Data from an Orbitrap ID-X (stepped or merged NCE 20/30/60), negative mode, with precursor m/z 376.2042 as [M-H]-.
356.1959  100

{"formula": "C20H28FN3O3", "groups": "amide; tertiary amine; benzene ring; piperidine; morpholine; aryl fluoride", "smiles": "CC(=O)Nc1cc(C(=O)N2CCC(CCN3CCOCC3)CC2)ccc1F"}
